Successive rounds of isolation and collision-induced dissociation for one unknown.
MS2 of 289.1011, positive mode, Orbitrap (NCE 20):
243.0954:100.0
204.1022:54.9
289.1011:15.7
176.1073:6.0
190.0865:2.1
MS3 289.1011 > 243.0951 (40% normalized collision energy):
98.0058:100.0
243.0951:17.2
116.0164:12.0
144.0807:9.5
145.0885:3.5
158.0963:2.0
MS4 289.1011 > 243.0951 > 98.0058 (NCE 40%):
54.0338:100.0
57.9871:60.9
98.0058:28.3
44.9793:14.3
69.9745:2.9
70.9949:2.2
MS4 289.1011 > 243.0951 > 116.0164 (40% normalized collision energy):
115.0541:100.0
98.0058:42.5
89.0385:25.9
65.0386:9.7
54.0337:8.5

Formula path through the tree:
C15H17N2O2S+ -(CH2O2)-> C14H15N2S+ -(C10H11N)-> C4H4NS+
Which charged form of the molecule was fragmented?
[M+H]+
Which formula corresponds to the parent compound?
C15H16N2O2S
Best-matching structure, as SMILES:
Cc1cccc2c1CCN(Cc1nccs1)C2C(=O)O
